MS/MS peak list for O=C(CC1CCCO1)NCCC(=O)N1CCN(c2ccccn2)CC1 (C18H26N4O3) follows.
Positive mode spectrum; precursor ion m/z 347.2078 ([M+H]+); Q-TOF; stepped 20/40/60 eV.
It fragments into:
347.2081 100 C18H27N4O3+
164.1191 98 C9H14N3+
121.0770 52 C7H9N2+
184.0976 51 C9H14NO3+
218.1294 32 C12H16N3O+
113.0606 18 C6H9O2+
147.0925 16 C9H11N2+
142.0872 15 C7H12NO2+
269.1107 14
148.0820 8
235.1559 7 C12H19N4O+
71.0504 6 C4H7O+
95.0501 3 C6H7O+
130.0870 2 C6H12NO2+
98.0608 2 C5H8NO+
148.0406 2 C8H6NO2+
Collision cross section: 174.1
